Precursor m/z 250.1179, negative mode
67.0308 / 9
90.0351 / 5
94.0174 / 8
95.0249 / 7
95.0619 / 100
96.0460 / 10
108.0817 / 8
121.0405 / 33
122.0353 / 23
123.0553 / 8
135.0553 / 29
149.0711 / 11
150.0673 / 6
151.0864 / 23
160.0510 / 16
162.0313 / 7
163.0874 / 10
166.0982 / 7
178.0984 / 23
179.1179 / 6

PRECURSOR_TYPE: [M-H]-. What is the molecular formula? C12H17N3O3. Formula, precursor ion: C12H16N3O3-. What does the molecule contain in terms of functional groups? carboxylic acid; amide; pyrazole. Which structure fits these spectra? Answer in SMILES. CCn1cc(C(=O)N(C2CC2)C(C)C(=O)O)cn1. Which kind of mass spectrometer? Bruker timsTOF Pro 2. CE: 40 eV. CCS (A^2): 160.8.
